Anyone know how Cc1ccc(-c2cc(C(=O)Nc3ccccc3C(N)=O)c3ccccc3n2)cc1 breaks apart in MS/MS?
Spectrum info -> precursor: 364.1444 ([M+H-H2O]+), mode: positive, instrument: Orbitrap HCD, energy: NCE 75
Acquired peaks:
204.0808 100 C15H10N+
219.1044 53 C16H13N+
218.0965 43 C16H12N+
245.1075 38 C17H13N2+
272.0824 23 C17H10N3O+
145.0395 9 C8H5N2O+
362.1290 9
261.1022 9 C17H13N2O+
364.1447 8 C24H18N3O+
217.0888 8 C16H11N+
334.1338 7 C23H16N3+
244.0878 6 C16H10N3+
128.0493 6 C9H6N+
363.1366 5 C24H17N3O+
229.0754 5 C16H9N2+
